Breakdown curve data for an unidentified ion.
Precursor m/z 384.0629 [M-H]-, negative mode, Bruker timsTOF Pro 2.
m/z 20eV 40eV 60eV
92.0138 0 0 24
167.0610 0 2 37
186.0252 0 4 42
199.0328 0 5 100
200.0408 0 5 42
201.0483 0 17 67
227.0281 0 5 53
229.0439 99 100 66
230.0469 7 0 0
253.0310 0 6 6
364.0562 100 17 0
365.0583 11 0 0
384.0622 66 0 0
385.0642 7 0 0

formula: C19H13F2N3O2S
smiles: Cc1nc(-c2ccco2)nc2sc(C(=O)Nc3ccc(F)cc3F)c(C)c12
